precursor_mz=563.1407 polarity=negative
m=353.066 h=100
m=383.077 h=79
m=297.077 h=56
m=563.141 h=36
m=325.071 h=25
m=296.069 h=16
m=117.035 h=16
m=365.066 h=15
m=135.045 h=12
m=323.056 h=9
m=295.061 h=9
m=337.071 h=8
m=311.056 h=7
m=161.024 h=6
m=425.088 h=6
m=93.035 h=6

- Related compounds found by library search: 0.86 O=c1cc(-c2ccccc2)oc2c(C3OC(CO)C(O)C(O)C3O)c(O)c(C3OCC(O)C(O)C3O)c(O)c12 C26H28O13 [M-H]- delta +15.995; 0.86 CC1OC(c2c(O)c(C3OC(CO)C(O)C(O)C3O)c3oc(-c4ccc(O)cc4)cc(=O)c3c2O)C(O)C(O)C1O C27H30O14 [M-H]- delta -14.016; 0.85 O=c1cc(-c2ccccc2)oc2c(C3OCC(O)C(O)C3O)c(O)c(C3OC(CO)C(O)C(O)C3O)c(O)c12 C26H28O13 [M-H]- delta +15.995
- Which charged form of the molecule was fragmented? [M-H]-
- what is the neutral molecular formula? C26H28O14
- Main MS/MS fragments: 383.077 C20H15O8-, 365.066 C20H13O7-, 353.066 C19H13O7-, 325.071 C18H13O6-, 323.056 C18H11O6-, 297.077 C17H13O5-, 296.069 C17H12O5-, 295.061 C17H11O5-
- NPClassifier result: Shikimates and Phenylpropanoids / Flavonoids / Flavones
- Anyone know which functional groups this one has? phenol, alcohol, benzene ring
- SMILES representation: O=c1cc(-c2ccc(O)cc2)oc2c(C3OC(CO)C(O)C(O)C3O)c(O)c(C3OCC(O)C(O)C3O)c(O)c12
- Identify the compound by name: Vicenin-1
- Has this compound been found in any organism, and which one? Passiflora incarnata, Vicia faba, Vitex polygama and others
- MS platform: Orbitrap ID-X, MSn scans merged into one pseudo-MS2
- Which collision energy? NCE 20/40/45/60 merged
